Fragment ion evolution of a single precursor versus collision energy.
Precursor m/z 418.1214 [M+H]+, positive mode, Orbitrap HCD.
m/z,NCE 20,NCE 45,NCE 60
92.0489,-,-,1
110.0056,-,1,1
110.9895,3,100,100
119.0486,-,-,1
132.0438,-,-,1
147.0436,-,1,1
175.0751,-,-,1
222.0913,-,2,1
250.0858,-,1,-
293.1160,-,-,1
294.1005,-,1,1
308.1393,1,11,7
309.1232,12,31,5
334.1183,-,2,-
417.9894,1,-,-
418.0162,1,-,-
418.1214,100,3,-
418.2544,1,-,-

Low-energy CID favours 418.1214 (C23H20N3O3S+), whereas high-energy CID favours 110.9895 (C5H3OS+).
- Fragmentation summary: 308.1393 C18H18N3O2+, 110.9895 C5H3OS+
- Which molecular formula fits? C23H19N3O3S
- Give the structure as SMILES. COc1ccc(-c2c(NC(=O)c3cccs3)n(-c3ccccc3)nc(C)c2=O)cc1
